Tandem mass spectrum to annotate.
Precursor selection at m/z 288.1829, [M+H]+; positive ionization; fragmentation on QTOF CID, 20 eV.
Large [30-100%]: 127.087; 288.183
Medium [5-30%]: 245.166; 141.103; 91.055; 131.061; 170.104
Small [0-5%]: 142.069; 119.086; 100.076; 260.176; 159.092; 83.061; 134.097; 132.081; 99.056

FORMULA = C15H21N5O
GROUPS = aniline nitrogen; benzene ring
SMILES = c1ccc(CCCn2nnnc2N2CCCOCC2)cc1
NAME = 4-[1-(3-phenylpropyl)-1H-1,2,3,4-tetrazol-5-yl]-1,4-oxazepane
